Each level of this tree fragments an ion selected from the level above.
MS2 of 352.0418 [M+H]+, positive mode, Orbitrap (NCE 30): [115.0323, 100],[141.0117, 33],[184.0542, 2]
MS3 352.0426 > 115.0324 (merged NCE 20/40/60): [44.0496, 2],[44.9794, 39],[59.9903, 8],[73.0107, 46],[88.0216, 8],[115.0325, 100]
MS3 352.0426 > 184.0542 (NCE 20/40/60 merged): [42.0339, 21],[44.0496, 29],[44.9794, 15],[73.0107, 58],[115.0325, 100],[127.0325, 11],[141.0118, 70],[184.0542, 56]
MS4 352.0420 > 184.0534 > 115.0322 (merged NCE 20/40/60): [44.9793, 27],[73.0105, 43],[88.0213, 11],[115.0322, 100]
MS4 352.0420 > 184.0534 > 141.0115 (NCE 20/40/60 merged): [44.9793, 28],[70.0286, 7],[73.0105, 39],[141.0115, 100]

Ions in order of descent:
C14H14N3O4S2+ -(C10H7NO4S)-> C4H7N2S+
C14H14N3O4S2+ -(C7H4O3S)-> C7H10N3OS+ -(C3H3NO)-> C4H7N2S+
C14H14N3O4S2+ -(C7H4O3S)-> C7H10N3OS+ -(C2H5N)-> C5H5N2OS+
Q: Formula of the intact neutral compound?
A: C14H13N3O4S2
Q: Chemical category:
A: Benzothiazines
Q: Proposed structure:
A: Cc1cnc(NC(=O)C2=C(O)c3ccccc3S(=O)(=O)N2C)s1
Q: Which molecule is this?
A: meloxicam
